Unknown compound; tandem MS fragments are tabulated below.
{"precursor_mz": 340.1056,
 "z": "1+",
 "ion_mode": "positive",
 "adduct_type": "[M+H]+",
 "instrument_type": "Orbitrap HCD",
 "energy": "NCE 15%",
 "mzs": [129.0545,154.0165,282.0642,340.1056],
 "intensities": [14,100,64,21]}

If [M+H]+ is correct, the neutral compound is 340.1056 - 1.0073 = 339.0983 Da.
35 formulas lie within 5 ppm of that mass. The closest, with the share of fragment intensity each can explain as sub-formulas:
C14H18N3O5P -0.2 ppm, 100%
C15H18ClN3O4 -0.8 ppm, 100%
C13H14FN5O5 +1.3 ppm, 100%
C12H21NO8S -1.4 ppm, 100%
C16H13N5O4 +4.6 ppm, 100%
Tied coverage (C15H18ClN3O4 / C16H13N5O4). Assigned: C15H18ClN3O4 | -0.8 ppm | RDBE 8
Sub-formulas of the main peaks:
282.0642 C12H13ClN3O3+, loss of C3H6O
154.0165 C6H5ClN3+, loss of C9H14O4
129.0545 C6H9O3+, loss of C9H10ClN3O
Conclusion: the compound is CC1(C)OC2C(n3ccc4c(Cl)ncnc43)OC(CO)C2(C)O1, formula C15H18ClN3O4.
